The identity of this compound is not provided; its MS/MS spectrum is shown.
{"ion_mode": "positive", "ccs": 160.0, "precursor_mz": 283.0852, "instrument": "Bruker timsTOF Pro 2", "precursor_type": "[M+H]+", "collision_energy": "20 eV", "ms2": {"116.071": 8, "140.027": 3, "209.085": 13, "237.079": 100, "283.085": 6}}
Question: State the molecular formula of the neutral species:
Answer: C13H15ClN2O3
Question: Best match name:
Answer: 2-{[1-(2-chlorophenyl)-2-oxopyrrolidin-3-yl](methyl)amino}acetic acid
Question: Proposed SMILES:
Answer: CN(CC(=O)O)C1CCN(c2ccccc2Cl)C1=O
